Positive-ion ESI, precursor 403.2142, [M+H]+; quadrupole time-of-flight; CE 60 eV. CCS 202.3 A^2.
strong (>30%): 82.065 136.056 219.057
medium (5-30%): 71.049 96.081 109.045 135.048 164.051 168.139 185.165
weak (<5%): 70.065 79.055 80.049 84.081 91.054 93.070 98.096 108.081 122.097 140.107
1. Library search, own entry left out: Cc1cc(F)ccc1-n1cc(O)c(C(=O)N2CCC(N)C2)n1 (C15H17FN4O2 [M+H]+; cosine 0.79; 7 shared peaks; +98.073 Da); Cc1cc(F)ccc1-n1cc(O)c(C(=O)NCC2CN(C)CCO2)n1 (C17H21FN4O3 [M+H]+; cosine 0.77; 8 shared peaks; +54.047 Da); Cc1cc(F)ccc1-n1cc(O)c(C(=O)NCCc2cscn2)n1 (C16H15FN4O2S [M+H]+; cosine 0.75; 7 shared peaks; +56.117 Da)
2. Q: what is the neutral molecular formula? C21H27FN4O3
3. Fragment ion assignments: 219.057 C11H8FN2O2+; 185.165 C10H21N2O+; 168.139 C10H18NO+; 109.045 C7H6F+; 82.065 C5H8N+
4. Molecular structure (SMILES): Cc1cc(F)ccc1-n1cc(O)c(C(=O)N2CCC(C3OCCCC3N)CC2)n1
